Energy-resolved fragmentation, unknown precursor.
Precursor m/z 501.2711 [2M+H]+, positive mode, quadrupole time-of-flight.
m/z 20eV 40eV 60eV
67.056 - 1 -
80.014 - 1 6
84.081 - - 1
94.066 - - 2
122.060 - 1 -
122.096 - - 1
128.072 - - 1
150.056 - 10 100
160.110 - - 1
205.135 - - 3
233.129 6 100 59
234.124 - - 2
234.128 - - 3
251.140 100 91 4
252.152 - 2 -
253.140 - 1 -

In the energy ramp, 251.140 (C13H19N2O3+) starts as the base peak and 150.056 (C8H8NO2+) ends as it.
- Formula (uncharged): C13H18N2O3
- In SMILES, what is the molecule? CC1(O)CCN(C(=O)c2onc3c2CCCC3)C1
